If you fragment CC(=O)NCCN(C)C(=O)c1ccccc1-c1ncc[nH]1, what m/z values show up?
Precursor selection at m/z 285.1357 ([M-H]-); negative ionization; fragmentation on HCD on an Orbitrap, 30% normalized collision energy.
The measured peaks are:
strong (>30%): 115.0871 [C5H11N2O-] 243.1242 [C13H15N4O-]
medium (5-30%): 58.0293 [C2H4NO-] 143.0607 [C9H7N2-] 200.0820 [C11H10N3O-] 285.1348 [C15H17N4O2-]
weak (<5%): 41.9981 [CNO-] 72.0449 [C3H6NO-] 113.0714 [C5H9N2O-] 170.0478 [C10H6N2O-] 226.0978 [C13H12N3O-]
